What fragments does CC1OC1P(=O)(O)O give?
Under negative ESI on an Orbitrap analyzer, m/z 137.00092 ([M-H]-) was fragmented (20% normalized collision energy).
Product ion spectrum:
strong (>30%): 62.96393 [O2P-] 78.95893 [O3P-] 137.00095 [C3H6O4P-]
medium (5-30%): 80.97457 [H2O3P-]
